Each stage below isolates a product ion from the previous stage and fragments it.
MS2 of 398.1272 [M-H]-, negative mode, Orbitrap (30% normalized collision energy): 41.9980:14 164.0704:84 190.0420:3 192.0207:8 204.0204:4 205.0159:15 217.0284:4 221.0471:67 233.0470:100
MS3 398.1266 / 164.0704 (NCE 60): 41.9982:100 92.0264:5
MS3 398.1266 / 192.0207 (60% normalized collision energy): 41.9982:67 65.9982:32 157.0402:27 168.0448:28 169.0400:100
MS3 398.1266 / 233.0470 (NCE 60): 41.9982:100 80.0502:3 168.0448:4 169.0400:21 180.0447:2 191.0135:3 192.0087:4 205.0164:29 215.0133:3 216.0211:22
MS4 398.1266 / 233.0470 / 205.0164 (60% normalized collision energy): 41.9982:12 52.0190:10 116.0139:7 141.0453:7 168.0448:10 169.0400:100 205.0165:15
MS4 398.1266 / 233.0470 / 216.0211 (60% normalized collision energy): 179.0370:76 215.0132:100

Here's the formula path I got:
C21H21ClN3O3-, minus C12H11ClN2O gives C9H10NO2-
C21H21ClN3O3-, minus C9H11NO2 gives C12H10ClN2O-, minus C2H4 gives C10H6ClN2O-
C21H21ClN3O3-, minus C9H11NO2 gives C12H10ClN2O-, minus H3N gives C12H7ClNO-
formula: C21H22ClN3O3
smiles: CCOc1ccc(C(=O)N2CCC3(CC2)NC(=O)c2cccc(Cl)c2N3)cc1
name: 8'-CHLORO-1-(4-ETHOXYBENZOYL)-3',4'-DIHYDRO-1'H-SPIRO[PIPERIDINE-4,2'-QUINAZOLIN]-4'-ONE
